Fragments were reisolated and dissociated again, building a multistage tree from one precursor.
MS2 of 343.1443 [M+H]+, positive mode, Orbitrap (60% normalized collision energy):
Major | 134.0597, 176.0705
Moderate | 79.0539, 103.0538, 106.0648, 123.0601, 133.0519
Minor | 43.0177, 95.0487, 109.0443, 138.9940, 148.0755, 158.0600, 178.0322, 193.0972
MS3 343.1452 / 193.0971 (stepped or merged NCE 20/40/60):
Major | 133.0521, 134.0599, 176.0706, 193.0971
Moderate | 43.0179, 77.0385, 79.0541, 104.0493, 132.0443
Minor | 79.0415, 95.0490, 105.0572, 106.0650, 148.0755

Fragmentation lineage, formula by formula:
C19H20FN2O3+, minus C9H7FO gives C10H13N2O2+
1. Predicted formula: C19H19FN2O3
2. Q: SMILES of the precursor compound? Cc1noc(C)c1-c1ccc(CNC(=O)CCc2ccccc2F)o1
